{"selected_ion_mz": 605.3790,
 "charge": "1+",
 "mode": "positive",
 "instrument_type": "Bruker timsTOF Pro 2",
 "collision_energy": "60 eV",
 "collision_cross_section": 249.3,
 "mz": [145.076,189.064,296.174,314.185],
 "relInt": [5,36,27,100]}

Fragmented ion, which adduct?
[2M+Na]+
What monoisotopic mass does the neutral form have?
291.1947
What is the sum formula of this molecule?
C16H25N3O2
Major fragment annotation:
314.185 C16H25N3NaO2+, 296.174 C16H23N3NaO+, 189.064 C8H10N2NaO2+, 145.076 C9H9N2+
functional_groups:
amide, alcohol, pyridine
Propose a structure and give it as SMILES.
C1CCCCC(O)(CNC(=O)c2cc(N(C)C)ccn2)C1
